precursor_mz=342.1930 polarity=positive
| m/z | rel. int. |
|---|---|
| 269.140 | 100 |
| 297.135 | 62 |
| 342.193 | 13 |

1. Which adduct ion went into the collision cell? [M+H]+
2. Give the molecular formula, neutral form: C18H23N5O2
3. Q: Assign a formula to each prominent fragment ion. 297.135 C16H17N4O2+; 269.140 C15H17N4O+
4. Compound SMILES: CCc1cc(=O)[nH]c(-c2ccc(N3CCCC3C(=O)N(C)C)nc2)n1
5. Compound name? 1-[5-(4-ethyl-6-oxo-1,6-dihydropyrimidin-2-yl)pyridin-2-yl]-N,N-dimethylpyrrolidine-2-carboxamide
6. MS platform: Bruker timsTOF Pro 2
7. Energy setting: 20 eV
8. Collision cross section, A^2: 187.8
